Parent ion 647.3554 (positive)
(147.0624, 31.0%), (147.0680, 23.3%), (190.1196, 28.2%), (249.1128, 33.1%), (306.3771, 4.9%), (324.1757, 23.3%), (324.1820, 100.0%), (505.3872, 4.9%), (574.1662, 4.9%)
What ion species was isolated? [2M+H]+
Chemical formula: C18H21N5O
Fragmentation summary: 324.1820 C18H22N5O+, 249.1128 C15H13N4+, 147.0680 C7H7N4+
Give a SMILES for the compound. CN(CC1OCCN(C)C1c1ccccc1)c1cnc(C#N)cn1
Known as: 5-[methyl({[(2S,3S)-4-methyl-3-phenylmorpholin-2-yl]methyl})amino]pyrazine-2-carbonitrile
MS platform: Bruker timsTOF Pro 2
CE: 40 eV
CCS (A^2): 255.4
